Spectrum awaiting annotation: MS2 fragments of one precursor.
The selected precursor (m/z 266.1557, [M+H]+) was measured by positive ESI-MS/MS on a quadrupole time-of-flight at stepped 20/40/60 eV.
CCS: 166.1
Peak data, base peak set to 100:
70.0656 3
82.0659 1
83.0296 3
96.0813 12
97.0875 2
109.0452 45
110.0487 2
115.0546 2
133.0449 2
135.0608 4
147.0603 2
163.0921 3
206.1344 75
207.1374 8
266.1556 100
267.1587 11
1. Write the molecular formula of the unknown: C15H20FNO2
2. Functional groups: carboxylic acid, tertiary amine, benzene ring, piperidine, aryl fluoride
3. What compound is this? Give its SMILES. O=C(O)CCN1CCC(Cc2cccc(F)c2)CC1
